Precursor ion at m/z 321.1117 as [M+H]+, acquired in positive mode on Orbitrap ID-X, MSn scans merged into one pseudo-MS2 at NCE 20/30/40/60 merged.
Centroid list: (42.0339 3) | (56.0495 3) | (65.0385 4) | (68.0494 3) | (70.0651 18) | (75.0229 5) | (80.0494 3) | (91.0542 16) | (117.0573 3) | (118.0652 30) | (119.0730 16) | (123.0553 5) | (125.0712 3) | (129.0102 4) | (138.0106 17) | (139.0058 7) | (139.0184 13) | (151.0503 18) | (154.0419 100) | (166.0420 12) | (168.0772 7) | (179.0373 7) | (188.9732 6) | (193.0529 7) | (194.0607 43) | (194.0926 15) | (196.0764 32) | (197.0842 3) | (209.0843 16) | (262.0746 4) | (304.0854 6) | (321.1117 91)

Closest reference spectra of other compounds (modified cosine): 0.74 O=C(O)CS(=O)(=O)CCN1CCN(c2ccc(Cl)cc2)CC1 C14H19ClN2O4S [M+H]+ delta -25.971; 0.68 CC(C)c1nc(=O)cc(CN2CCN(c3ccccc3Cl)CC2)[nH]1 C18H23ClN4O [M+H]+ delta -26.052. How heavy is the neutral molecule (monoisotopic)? 320.1040. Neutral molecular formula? C15H17ClN4O2. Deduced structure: O=c1cc(CN2CCN(c3ccc(Cl)cc3)CC2)[nH]c(=O)[nH]1. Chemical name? 6-{[4-(4-chlorophenyl)-1-piperazinyl]methyl}-2,4(1H,3H)-pyrimidinedione.
